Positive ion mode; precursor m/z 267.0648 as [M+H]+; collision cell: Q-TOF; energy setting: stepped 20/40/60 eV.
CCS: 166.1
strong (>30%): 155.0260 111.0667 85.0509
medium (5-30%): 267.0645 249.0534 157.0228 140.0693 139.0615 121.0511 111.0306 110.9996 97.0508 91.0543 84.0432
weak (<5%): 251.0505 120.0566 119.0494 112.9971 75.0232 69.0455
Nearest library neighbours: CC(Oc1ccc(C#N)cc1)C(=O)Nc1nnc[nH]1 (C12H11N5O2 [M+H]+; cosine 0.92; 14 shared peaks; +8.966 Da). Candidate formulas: C16H10O4 (-1.4 ppm), C11H11ClN4O2 (+1.8 ppm), C10H11N4O3P (+2.4 ppm), C8H11FN2O7 (+9.4 ppm); 36 CHNOPSFCl formulas within 10 ppm. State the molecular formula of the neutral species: C11H11ClN4O2. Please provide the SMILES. c1(NC(=O)C(C)Oc2cccc(Cl)c2)nnc[nH]1.
